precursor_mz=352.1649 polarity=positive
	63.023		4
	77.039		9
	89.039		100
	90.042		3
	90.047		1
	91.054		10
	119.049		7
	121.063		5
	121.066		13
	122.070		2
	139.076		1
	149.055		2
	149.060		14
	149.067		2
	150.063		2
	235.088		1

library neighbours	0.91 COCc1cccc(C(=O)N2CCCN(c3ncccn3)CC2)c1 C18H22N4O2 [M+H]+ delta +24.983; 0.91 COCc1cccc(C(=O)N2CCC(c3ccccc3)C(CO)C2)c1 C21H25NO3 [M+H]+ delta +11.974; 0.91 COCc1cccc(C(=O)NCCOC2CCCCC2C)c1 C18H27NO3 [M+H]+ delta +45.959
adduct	[M+Na]+
formula	C18H23N3O3
fragments	121.066 C8H9O+, 91.054 C7H7+, 89.039 C7H5+
groups	amide, imide, urea, benzene ring
smiles	O=C1CNC(=O)N1CCCC(=O)N1CCCCCc2ccccc21
instrument	Bruker timsTOF Pro 2
collision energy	60 eV
ccs	187.4
